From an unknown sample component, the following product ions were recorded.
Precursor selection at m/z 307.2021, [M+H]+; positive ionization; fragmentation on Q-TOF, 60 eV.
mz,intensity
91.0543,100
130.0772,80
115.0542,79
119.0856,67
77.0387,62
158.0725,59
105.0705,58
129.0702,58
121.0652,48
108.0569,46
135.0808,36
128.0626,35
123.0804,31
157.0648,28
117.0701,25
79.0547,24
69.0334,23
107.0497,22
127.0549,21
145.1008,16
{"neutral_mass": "306.1943", "fragments": "130.0772 C10H10+, 115.0542 C9H7+, 91.0543 C7H7+", "formula": "C17H26N2O3", "groups": "urea; benzene ring", "smiles": "CCC(C)NC(=O)NCc1ccc(C)cc1OC1CCOC1", "name": "3-(butan-2-yl)-1-{[4-methyl-2-(oxolan-3-yloxy)phenyl]methyl}urea"}
